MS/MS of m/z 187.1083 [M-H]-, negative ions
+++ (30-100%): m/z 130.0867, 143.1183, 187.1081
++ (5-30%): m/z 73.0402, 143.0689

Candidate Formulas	C8H16N2O3 (-2.7 ppm)
Formula	C8H16N2O3
Precursor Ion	C8H15N2O3-
Fragments	143.1183 C7H15N2O-; 130.0867 C6H12NO2-; 73.0402 C2H5N2O-
Class	Carboxylic acids and derivatives
Smiles	CC(C)CC(NC(=O)CN)C(=O)O
Name	Glycyl-L-leucine
Instrument	Orbitrap ID-X
Collision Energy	NCE 20
